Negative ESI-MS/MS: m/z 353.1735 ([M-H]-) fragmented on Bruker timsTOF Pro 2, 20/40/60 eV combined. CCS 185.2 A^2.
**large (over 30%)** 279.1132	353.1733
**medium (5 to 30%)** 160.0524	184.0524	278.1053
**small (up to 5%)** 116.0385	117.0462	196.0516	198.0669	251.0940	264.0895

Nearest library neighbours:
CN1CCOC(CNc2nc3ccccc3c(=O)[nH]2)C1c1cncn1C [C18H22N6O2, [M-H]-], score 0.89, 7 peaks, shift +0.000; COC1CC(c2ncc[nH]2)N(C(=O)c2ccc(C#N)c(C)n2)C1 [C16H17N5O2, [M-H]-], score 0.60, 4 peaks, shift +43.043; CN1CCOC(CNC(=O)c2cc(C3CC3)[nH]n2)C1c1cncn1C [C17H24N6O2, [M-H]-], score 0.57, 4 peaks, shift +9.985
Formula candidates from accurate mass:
C15H31O7P (+0.1 ppm), C18H22N6O2 (+1.0 ppm), C15H28F2N2O3S (+5.4 ppm); 52 CHNOPSFCl formulas within 10 ppm
Based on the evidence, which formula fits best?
C18H22N6O2
Fragmentation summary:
278.1053 C15H12N5O-, 264.0895 C14H10N5O-, 184.0524 C10H6N3O-, 160.0524 C8H6N3O-
Substructures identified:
tertiary amine, benzene ring, morpholine, pyrazole, pyrimidine
Putative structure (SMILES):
CN1CCOC(CNc2nc3ccccc3c(=O)[nH]2)C1c1ccnn1C
Can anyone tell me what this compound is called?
2-({[(2S,3S)-4-methyl-3-(1-methyl-1H-pyrazol-5-yl)morpholin-2-yl]methyl}amino)-3,4-dihydroquinazolin-4-one
